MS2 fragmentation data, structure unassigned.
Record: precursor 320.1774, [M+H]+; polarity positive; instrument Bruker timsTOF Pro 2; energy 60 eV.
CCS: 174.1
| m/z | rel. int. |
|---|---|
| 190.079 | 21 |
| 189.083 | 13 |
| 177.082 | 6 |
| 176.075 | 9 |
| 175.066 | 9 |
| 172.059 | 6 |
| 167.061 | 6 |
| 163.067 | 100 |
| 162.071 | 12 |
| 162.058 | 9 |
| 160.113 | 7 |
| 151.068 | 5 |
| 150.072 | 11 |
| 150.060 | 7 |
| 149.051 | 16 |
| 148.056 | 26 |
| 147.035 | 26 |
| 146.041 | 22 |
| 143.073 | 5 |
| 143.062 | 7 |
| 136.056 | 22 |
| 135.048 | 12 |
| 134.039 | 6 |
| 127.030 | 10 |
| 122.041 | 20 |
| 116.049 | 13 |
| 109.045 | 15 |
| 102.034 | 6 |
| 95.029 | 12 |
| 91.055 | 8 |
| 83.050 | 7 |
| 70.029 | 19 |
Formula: C17H22FN3O2
Smiles: COC(C)(C)CC(=O)N1CCN(c2cccc(F)c2C#N)CC1
